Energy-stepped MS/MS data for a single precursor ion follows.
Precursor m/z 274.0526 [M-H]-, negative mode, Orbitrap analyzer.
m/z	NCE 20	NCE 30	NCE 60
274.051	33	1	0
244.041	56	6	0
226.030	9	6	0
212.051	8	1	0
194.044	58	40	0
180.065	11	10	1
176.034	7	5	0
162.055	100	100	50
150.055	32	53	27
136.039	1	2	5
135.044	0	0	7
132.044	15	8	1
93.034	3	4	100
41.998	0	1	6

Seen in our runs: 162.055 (C9H8NO2-) tops the low-energy scan, 93.034 (C6H5O-) tops the high-energy scan.
FRAGMENTS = 244.041 C10H8F2NO4-; 194.044 C9H8NO4-; 180.065 C9H10NO3-; 162.055 C9H8NO2-; 150.055 C8H8NO2-; 132.044 C8H6NO-; 93.034 C6H5O-
FORMULA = C11H11F2NO5
SMILES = O=C(NC(CO)C(=O)O)c1ccccc1OC(F)F
